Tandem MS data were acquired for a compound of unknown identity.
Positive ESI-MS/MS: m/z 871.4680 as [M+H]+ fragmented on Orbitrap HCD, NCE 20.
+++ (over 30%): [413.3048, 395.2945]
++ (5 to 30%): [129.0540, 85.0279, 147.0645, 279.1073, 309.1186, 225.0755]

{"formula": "C44H70O17", "class": "Lipids and lipid-like molecules / Steroids and steroid derivatives", "smiles": "C12CC=C3CC(OC4OC(CO)C(OC5OCC(O)C(O)C5O)C(O)C4OC4OC(C)C(O)C(O)C4O)CCC3(C)C1CCC1(C)C2CC2OC3(CCC(C)CO3)C(C)C21O", "name": "17-Hydroxy sprengerinin C"}
